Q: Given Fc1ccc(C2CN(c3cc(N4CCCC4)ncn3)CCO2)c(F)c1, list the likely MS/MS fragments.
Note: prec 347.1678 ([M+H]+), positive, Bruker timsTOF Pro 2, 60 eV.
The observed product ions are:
m/e = 79.0294; 93.0455; 121.0772; 127.0365; 135.0674; 149.0828; 163.1055; 175.0987; 177.1141; 189.1139; 191.1303; 253.0882; 273.0956; 305.1210; 345.1515; 347.1675
int = 0.23; 0.35; 0.43; 0.35; 1.00; 0.46; 0.37; 0.36; 0.97; 0.27; 0.31; 0.31; 0.25; 0.73; 0.40; 0.39
ion = C4H3N2+; -; -; C7H5F2+; -; -; -; -; -; C10H13N4+; -; C14H10FN4+; C14H11F2N4+; C15H15F2N4O+; -; C18H21F2N4O+
Collision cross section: 182.9
